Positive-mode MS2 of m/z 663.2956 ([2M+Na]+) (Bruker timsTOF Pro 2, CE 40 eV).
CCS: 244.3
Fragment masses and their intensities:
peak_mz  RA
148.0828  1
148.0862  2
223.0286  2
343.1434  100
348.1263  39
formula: C17H21FN2O3
fragments: 343.1434 C17H21FN2NaO3+
